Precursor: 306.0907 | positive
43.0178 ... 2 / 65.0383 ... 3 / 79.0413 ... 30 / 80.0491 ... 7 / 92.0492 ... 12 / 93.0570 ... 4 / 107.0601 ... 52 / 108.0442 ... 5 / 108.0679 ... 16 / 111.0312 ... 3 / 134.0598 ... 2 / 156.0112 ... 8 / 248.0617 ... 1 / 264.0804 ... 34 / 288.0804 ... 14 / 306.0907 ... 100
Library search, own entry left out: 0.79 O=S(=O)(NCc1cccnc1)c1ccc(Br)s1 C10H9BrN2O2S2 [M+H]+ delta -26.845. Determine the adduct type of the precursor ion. [M+H]+. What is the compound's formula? C14H15N3O3S. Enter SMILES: CC(=O)Nc1ccc(S(=O)(=O)NCc2cccnc2)cc1. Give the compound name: N-(4-{[(3-pyridinylmethyl)amino]sulfonyl}phenyl)acetamide. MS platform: Orbitrap ID-X. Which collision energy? NCE 20/45/60 merged.
